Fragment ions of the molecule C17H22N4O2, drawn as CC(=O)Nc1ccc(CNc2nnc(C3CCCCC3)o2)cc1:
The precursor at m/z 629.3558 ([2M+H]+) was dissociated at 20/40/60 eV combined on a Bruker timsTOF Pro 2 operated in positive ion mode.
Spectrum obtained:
106.066; 46 (C7H8N+)
107.050; 3
148.076; 91 (C9H10NO+)
168.115; 5 (C8H14N3O+)
315.182; 100 (C17H23N4O2+)
